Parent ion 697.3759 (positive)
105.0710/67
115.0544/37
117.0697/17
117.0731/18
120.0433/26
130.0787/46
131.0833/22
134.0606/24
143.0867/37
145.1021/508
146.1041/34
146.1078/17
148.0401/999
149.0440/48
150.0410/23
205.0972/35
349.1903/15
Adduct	[2M+H]+
Formula	C22H24N2O2
Rdbe	12
Smiles	Cc1ccccc1C1CC(N(C(=O)c2ccc(C(N)=O)cc2)C2CC2)C1
Instrument	Bruker timsTOF Pro 2
Collision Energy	60 eV
Ccs	270.4
